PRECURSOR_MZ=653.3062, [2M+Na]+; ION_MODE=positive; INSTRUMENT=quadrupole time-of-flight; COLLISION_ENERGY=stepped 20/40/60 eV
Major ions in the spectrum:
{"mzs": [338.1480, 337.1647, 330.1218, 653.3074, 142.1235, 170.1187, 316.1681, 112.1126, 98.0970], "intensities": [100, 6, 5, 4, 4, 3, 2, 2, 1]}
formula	C17H21N3O3
fragments	338.1480 C17H21N3NaO3+, 170.1187 C9H16NO2+, 142.1235 C8H16NO+
smiles	COCC(=O)N1CCCCCC1c1noc(-c2ccccc2)n1
